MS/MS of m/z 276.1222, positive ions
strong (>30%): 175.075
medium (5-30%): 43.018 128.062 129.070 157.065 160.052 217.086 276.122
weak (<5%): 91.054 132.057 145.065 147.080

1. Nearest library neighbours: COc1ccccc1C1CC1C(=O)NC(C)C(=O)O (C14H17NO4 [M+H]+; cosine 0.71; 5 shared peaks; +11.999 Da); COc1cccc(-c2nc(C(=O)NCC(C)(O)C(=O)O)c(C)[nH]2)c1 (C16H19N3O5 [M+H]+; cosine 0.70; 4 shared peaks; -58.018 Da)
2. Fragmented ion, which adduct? [M+NH4]+
3. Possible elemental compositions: C7H18N2O6S (-0.7 ppm), C16H15FS (+2.0 ppm), C15H14O4 (-3.2 ppm), C6H13F3N6S (+3.6 ppm); 13 CHNOPSFCl formulas within 5 ppm
4. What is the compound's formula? C15H14O4
5. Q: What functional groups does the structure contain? ester; benzene ring
6. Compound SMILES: CC(=O)Oc1cc(C)c(OC(C)=O)c2ccccc12
7. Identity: Acetomenaphthone
8. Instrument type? Orbitrap ID-X, MSn scans merged into one pseudo-MS2
9. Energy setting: stepped or merged NCE 15/20/40/60
